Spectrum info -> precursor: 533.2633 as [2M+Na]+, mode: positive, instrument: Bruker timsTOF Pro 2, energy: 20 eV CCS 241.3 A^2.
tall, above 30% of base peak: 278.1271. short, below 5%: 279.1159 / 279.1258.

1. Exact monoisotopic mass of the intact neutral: 255.1372
2. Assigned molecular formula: C15H17N3O
